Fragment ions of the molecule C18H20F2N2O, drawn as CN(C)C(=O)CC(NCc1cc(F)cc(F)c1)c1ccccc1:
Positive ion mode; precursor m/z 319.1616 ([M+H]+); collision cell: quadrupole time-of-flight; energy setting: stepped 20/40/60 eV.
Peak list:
127.036   100% [C7H5F2+], 232.094   95% [C14H12F2N+], 72.044   43% [C3H6NO+], 88.076   10% [C4H10NO+], 176.108   6% [C11H14NO+], 319.161   5% [C18H21F2N2O+], 101.020   3%, 134.097   3% [C9H12N+], 107.030   3% [C7H4F+]
